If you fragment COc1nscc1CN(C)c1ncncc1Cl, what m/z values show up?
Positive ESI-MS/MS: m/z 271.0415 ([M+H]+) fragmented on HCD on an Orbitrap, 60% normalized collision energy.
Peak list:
44.9792 74
59.9900 9
70.9947 55
72.0026 21
73.0104 100
98.0056 21 C4H4NS+
98.9897 93 C4H3OS+
99.9975 10
100.0213 11 C4H6NS+
101.0053 85
128.0162 71 C5H6NOS+
144.0321 37 C5H7ClN3+
